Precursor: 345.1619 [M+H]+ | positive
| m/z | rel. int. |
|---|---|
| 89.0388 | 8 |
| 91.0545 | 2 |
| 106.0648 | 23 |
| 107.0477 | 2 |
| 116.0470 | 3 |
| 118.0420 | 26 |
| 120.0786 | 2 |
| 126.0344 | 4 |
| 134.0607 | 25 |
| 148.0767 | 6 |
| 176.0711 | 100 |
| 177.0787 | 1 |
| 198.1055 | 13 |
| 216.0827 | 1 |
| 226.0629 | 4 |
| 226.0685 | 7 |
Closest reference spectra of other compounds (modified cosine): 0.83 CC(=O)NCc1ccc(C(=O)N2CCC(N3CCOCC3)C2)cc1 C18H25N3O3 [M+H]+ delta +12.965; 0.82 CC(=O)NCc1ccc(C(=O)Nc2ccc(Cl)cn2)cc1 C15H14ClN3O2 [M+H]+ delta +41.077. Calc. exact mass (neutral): 344.1536. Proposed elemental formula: C19H21FN2O3. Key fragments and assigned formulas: 176.0711 C10H10NO2+, 106.0648 C7H8N+, 89.0388 C7H5+. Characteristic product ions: 91.0545 = benzyl/tropylium. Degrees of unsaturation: 10. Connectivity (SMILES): CC(=O)NCc1ccc(C(=O)Nc2cc(F)ccc2OC(C)C)cc1. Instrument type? Bruker timsTOF Pro 2. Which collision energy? 40 eV. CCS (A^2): 186.1.
